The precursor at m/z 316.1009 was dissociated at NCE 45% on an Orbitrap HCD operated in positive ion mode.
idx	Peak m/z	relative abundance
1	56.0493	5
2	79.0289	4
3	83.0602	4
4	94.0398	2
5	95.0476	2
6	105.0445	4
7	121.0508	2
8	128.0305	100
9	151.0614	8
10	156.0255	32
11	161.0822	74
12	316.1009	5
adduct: [M+H]+
neutral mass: 315.0932
formula: C15H11F2N5O
precursor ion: C15H12F2N5O+
groups: amide, benzene ring, aryl fluoride
smiles: O=C(Nc1ccc(F)c(F)c1)c1ccc2nnc(C3CC3)n2n1
